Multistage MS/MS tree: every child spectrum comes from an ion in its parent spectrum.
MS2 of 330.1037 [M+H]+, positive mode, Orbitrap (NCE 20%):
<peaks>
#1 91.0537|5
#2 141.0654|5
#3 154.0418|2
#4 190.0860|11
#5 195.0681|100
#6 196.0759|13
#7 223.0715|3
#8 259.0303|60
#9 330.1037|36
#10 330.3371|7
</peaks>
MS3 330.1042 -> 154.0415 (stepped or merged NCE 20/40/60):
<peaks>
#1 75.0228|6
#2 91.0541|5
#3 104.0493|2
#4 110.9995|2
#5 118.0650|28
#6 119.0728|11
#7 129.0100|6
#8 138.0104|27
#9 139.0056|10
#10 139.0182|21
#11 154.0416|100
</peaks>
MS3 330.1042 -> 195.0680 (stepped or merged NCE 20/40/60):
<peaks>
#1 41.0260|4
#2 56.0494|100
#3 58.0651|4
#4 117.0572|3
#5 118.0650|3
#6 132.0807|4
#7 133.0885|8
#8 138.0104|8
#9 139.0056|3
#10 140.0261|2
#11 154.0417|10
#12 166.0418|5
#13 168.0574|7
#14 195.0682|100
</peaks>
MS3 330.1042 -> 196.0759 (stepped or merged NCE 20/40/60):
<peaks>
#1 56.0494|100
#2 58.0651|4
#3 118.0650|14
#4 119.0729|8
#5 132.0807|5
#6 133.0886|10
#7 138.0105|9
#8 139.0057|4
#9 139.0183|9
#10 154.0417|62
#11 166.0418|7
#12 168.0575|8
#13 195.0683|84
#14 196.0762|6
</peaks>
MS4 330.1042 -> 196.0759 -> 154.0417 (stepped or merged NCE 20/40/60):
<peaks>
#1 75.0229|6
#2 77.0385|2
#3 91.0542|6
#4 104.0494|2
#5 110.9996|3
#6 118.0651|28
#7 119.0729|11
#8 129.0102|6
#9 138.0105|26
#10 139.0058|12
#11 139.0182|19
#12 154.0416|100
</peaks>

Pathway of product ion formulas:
C14H21ClN3O2S+ -(C6H12N2O2S)-> C8H9ClN+
C14H21ClN3O2S+ -(C4H9NO2S)-> C10H12ClN2+
formula	C14H20ClN3O2S
smiles	O=S(=O)(N1CCCC1)N1CCN(c2ccc(Cl)cc2)CC1
